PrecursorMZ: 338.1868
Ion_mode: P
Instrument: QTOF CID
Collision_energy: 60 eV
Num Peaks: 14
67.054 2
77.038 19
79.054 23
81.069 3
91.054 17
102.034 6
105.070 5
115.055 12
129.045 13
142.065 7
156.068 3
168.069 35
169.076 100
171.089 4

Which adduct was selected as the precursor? [M+H]+
Q: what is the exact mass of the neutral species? 337.1790
PRECURSOR_FORMULA: C20H24N3O2+
Which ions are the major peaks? 169.076 C11H9N2+; 168.069 C11H8N2+; 129.045 C8H5N2+; 105.070 C8H9+; 102.034 C7H4N+; 91.054 C7H7+; 79.054 C6H7+; 77.038 C6H5+
Peak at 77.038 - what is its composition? C6H5+
If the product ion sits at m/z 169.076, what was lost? C9H15NO2
Any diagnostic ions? 77.038 = phenyl
Candidate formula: C20H23N3O2
Total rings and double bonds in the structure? 11
Functional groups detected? amide, benzene ring
Proposed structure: O=C(NC1CCOC(C2CC2)C1)c1nc2ccccc2nc1C1CC1
